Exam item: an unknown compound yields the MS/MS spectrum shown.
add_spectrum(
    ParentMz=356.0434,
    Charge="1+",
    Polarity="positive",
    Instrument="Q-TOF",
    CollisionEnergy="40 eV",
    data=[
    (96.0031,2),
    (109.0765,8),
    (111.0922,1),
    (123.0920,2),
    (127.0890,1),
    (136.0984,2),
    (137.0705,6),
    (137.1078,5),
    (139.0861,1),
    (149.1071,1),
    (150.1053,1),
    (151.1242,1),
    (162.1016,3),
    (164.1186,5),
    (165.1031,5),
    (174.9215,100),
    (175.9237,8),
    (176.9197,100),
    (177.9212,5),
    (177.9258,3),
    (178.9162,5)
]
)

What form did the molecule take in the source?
[M+H]+
Molecular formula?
C14H18BrN3OS
Structure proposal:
CCn1ccnc1C1OCCC1NCc1sccc1Br
